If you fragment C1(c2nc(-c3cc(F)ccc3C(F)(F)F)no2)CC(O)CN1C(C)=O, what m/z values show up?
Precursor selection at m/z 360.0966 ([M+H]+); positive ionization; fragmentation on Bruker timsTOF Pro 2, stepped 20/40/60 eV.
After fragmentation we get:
Medium, 5-30% | 68.0497 [C4H6N+] / 128.0713 [C6H10NO2+] / 318.0866 [C13H12F4N3O2+] / 360.0969 [C15H14F4N3O3+]
Large, 30-100% | 86.0603 [C4H8NO+]
CCS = 179.2
